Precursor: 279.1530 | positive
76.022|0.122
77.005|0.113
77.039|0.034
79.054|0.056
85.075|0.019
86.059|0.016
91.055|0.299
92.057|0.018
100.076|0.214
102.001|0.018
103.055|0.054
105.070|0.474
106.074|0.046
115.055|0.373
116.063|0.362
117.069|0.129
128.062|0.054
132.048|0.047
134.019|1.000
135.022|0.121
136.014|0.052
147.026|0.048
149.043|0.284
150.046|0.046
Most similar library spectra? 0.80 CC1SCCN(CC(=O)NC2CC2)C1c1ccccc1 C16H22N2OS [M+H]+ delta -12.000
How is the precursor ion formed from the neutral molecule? [M+H]+
Composition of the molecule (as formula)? C15H22N2OS
Determine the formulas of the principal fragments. 134.019 C8H6S+; 115.055 C9H7+; 105.070 C8H9+
Which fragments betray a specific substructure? 91.055 = benzyl/tropylium
Structure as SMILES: CC(CN)C(=O)N1CCSC(C)C1c1ccccc1
Name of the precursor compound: 3-amino-2-methyl-1-(2-methyl-3-phenylthiomorpholin-4-yl)propan-1-one
Instrument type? Bruker timsTOF Pro 2
Energy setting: 60 eV
Collision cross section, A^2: 167.8
